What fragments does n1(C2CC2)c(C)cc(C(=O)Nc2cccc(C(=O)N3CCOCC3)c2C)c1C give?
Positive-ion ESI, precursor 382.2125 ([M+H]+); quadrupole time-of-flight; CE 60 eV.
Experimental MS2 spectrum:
s, over 30%: 162.092 [C10H12NO+]. m, 5 to 30%: 77.039 [C6H5+],79.054 [C6H7+],91.054 [C7H7+],93.058 [C6H7N+],93.070 [C7H9+],94.065 [C6H8N+],95.073 [C6H9N+],104.049 [C7H6N+],106.065 [C7H8N+],108.081 [C7H10N+],119.073 [C8H9N+],120.045 [C7H6NO+],120.081 [C8H10N+],121.053 [C7H7NO+],121.089 [C8H11N+],134.097 [C9H12N+],136.113 [C9H14N+]. w, up to 5%: 80.051 [C5H6N+],81.070.
CCS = 203.8
